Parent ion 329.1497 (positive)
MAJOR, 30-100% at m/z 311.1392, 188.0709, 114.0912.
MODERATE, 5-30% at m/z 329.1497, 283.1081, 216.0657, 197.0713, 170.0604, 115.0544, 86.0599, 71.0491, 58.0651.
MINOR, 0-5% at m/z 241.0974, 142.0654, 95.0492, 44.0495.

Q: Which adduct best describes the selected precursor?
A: [M+H]+
Q: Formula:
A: C18H20N2O4
Q: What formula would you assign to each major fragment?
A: 311.1392 C18H19N2O3+, 188.0709 C11H10NO2+, 114.0912 C6H12NO+, 86.0599 C4H8NO+, 58.0651 C3H8N+
Q: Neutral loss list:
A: H2O (water) to 311.1392
Q: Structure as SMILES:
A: O=C(c1cc(Oc2ccccc2)ccn1)N1CCOCC1CCO
Q: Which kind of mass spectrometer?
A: Orbitrap ID-X
Q: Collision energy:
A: merged NCE 20/30/60
